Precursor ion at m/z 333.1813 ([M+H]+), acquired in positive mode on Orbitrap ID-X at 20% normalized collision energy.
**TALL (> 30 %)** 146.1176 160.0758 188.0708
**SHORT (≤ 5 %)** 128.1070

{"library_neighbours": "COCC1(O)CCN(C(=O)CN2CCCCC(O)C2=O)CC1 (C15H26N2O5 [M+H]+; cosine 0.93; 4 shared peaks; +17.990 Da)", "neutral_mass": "332.1736", "candidate_formulas": "C18H24N2O4 (+1.3 ppm), C13H27F3N2O2S (-1.5 ppm), C19H20N6 (-2.8 ppm), C12H25N6O3P (+4.4 ppm); 18 CHNOPSFCl formulas within 5 ppm", "formula": "C18H24N2O4", "fragments": "188.0708 C11H10NO2+; 160.0758 C10H10NO+; 146.1176 C7H16NO2+", "smiles": "COCC1(O)CCN(C(=O)CN2C(=O)CCc3ccccc32)CC1", "name": "1-{2-[4-hydroxy-4-(methoxymethyl)piperidin-1-yl]-2-oxoethyl}-1,2,3,4-tetrahydroquinolin-2-one"}
